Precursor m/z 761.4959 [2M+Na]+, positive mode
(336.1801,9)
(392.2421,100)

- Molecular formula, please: C21H31N5O
- Which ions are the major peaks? 392.2421 C21H31N5NaO+; 336.1801 C17H23N5NaO+
- Inferred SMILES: CC(C)c1ccc(CN2CCN(C(=O)c3ncn(C(C)(C)C)n3)CC2)cc1
- Instrument: Bruker timsTOF Pro 2
- Which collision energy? 20/40/60 eV combined
- CCS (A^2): 291.6
